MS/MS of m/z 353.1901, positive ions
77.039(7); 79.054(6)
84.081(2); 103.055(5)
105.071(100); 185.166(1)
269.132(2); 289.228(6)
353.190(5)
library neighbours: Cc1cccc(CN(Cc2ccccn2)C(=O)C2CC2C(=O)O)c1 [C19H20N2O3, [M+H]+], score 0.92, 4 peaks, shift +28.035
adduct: [M+H]+
formula: C18H28N2O3S
fragments: 105.071 C8H9+, 79.054 C6H7+, 77.039 C6H5+
groups: amide, sulfonamide, benzene ring, piperidine
smiles: Cc1ccccc1CS(=O)(=O)NC1CCN(C(=O)CC(C)C)CC1
instrument: Bruker timsTOF Pro 2
collision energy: 20/40/60 eV combined
ccs: 183.9
